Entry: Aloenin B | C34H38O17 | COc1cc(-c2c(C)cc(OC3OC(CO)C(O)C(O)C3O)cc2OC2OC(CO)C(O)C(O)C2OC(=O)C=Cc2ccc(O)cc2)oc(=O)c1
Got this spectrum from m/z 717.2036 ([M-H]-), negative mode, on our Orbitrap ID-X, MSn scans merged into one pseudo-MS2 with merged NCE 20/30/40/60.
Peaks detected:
strong (>30%): 117.0347 [C8H5O-] 119.0502 [C8H7O-] 145.0295 [C9H5O2-] 159.0452 [C10H7O2-] 171.0450 [C11H7O2-] 188.0477 [C11H8O3-]
medium (5-30%): 127.0554 307.0820 [C15H15O7-]
